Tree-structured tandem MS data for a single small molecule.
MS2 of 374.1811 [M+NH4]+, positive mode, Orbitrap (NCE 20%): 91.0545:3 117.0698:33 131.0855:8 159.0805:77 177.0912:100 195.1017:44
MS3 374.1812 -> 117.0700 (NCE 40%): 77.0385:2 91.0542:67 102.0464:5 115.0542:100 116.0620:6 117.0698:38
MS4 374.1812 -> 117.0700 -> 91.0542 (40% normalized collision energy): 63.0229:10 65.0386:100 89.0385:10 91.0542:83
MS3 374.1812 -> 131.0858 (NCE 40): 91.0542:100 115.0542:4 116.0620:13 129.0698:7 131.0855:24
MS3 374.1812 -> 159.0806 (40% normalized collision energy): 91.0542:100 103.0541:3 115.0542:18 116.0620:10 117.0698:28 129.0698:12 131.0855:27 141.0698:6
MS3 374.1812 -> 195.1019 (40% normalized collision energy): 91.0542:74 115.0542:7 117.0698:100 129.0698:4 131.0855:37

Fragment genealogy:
C17H28NO8+ -(C8H19NO8)-> C9H9+ -(C2H2)-> C7H7+
C17H28NO8+ -(C7H17NO8)-> C10H11+
C17H28NO8+ -(C6H17NO7)-> C11H11O+
C17H28NO8+ -(C6H13NO5)-> C11H15O3+
1. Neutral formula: C17H24O8
2. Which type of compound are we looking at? Lipids and lipid-like molecules > Fatty Acyls > Fatty acyl glycosides
3. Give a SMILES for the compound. O=C(O)CC(CCc1ccccc1)OC1OC(CO)C(O)C(O)C1O
4. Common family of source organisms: Lamiaceae
